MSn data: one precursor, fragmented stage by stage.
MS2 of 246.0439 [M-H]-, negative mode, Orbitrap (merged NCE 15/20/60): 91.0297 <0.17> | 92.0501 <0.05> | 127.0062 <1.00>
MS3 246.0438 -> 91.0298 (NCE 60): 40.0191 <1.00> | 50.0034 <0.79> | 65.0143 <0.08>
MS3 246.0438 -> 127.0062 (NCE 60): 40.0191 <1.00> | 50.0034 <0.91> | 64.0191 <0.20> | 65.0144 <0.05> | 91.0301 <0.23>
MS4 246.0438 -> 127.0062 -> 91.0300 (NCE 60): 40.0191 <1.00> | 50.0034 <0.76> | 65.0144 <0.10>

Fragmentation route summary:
C12H9ClN3O- -(C7H6ClNO)-> C5H3N2-
C12H9ClN3O- -(C7H5NO)-> C5H4ClN2- -(ClH)-> C5H3N2-
Formula: C12H10ClN3O
Class: Organoheterocyclic compounds > Pyridines and derivatives > Halopyridines
Name: Forchlorfenuron
Smiles: O=C(Nc1ccccc1)Nc1ccnc(Cl)c1
